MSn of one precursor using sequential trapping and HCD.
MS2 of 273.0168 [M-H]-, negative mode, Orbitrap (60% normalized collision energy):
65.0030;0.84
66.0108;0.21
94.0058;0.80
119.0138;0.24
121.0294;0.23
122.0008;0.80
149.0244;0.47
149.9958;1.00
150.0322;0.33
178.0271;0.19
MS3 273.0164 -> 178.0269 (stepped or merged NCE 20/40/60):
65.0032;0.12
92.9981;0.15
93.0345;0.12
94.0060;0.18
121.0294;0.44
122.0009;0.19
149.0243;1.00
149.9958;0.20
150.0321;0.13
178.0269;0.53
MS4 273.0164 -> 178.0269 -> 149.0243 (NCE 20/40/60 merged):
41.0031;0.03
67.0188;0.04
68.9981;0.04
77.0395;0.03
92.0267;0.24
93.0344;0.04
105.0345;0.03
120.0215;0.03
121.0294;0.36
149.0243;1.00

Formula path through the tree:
C11H10ClO6- -(C2H4ClO2)-> C9H6O4- -(CHO)-> C8H5O3-
Which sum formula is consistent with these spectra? C11H11ClO6. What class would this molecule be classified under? Benzenoids > Benzene and substituted derivatives > Benzoic acids and derivatives. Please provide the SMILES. COc1c(O)c(Cl)c2c(c1O)C(=O)OC(C)C2O.
